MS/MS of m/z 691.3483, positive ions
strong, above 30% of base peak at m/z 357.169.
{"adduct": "[2M+Na]+", "formula": "C20H22N4O", "precursor_ion": "C40H44N8NaO2+", "fragments": "357.169 C20H22N4NaO+", "instrument": "Bruker timsTOF Pro 2", "collision_energy": "40 eV", "ccs": "252.2"}
